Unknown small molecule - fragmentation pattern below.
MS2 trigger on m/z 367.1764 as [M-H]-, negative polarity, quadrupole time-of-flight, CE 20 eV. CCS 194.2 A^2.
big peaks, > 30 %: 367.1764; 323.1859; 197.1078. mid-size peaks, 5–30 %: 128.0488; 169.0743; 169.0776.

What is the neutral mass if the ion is [M-H]-? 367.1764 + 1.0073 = 368.1837 Da.
10 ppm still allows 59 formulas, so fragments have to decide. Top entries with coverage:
C14H25N8O2P -0.4 ppm, 100%
C13H21FN10O2 +1.0 ppm, 100%
C20H24N4O3 -3.2 ppm, 100%
Tied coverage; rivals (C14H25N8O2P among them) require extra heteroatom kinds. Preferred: C20H24N4O3, -3.2 ppm, RDBE 11.
Proposed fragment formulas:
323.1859 C19H23N4O-, loss of carbon dioxide (CO2)
197.1078 C13H13N2-, loss of C7H10N2O3
169.0776 C11H9N2-, loss of C9H14N2O3
128.0488 C9H6N-, loss of C11H17N3O3
Fragment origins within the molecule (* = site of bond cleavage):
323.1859 *CCN(*)CCCNC(=O)c1cc2ccccc2nc1N1CCCC1
197.1078 *c1cc2ccccc2nc1N1CCCC1
128.0488 *c1cc2ccccc2nc1*
The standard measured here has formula C20H24N4O3 and structure C1(=O)OCCN1CCCNC(=O)c1cc2ccccc2nc1N1CCCC1.
